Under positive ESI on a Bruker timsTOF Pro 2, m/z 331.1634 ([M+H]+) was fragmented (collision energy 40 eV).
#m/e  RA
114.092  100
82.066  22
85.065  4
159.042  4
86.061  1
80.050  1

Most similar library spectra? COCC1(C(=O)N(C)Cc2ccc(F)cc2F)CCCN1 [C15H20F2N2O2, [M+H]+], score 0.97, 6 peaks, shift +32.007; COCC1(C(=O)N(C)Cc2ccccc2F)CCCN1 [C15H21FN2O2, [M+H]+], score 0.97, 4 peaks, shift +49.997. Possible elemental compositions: C19H23FN2S (-1.4 ppm), C16H21F3N2O2 (+1.9 ppm), C14H29F2O2PS (-9.9 ppm); 46 CHNOPSFCl formulas within 10 ppm. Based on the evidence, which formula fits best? C16H21F3N2O2. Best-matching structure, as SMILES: COCC1(C(=O)N(C)Cc2ccccc2C(F)(F)F)CCCN1.
